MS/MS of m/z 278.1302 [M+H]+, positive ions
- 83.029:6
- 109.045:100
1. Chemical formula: C14H16FN3O2
2. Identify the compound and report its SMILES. CC(C)(C)c1c(C(=O)O)nnn1Cc1ccccc1F
3. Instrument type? Bruker timsTOF Pro 2
4. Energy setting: 40 eV
5. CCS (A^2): 159.8
